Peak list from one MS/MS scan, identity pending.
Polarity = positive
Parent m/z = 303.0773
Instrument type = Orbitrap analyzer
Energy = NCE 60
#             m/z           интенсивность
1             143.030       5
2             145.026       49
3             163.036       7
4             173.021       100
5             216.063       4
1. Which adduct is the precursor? [M+H]+
2. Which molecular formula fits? C13H13F3N2OS
3. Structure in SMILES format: FC(F)(F)c1ccc(C(=O)N2CCN=C2SCC)cc1
